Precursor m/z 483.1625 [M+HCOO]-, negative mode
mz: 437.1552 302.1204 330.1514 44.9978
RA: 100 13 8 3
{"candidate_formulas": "C11H28F2N8O4S2 (0.0 ppm), C21H30N2O4S2 (-0.9 ppm), C13H30Cl2F2N8S (-3.7 ppm), C17H31Cl2F3N2O3 (-4.8 ppm); 111 CHNOPSFCl formulas within 5 ppm", "formula": "C21H30N2O4S2", "smiles": "C(C)(CNS(=O)(=O)C(C)C)c1ccc(-c2ccc(CCNS(C)(=O)=O)cc2)cc1", "name": "Mibampator", "instrument": "Orbitrap ID-X", "collision_energy": "20% (normalized)"}
